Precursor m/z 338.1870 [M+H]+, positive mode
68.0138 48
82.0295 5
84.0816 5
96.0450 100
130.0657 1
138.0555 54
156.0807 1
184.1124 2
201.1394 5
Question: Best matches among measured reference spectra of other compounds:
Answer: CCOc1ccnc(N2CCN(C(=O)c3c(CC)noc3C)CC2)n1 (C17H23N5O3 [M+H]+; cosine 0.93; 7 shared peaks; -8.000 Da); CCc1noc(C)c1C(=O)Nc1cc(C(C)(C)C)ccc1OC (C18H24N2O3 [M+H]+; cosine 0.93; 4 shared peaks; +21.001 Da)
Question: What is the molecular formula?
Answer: C20H23N3O2
Question: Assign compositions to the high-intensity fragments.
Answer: 138.0555 C7H8NO2+; 96.0450 C5H6NO+; 68.0138 C3H2NO+
Question: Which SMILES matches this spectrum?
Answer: CCc1noc(C)c1C(=O)N1CCC(c2cc3ccccc3[nH]2)CC1
Question: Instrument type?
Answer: Bruker timsTOF Pro 2
Question: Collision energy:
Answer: 40 eV
Question: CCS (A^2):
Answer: 179.2
